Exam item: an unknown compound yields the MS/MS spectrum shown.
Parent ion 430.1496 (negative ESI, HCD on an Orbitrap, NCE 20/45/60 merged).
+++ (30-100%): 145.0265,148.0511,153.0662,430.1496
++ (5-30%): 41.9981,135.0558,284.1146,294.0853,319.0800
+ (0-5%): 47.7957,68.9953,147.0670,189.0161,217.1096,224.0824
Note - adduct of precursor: [M-H]-. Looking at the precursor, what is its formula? C21H19F3N5O2-. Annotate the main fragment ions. 148.0511 C7H6N3O-; 145.0265 C7H4F3-; 135.0558 C7H7N2O-. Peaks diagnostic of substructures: 41.9981 = cyanate. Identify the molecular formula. C21H20F3N5O2. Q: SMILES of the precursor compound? CC(C)c1cc(=O)nc(-n2nc(C3CC3)cc2NC(=O)c2ccccc2C(F)(F)F)[nH]1.
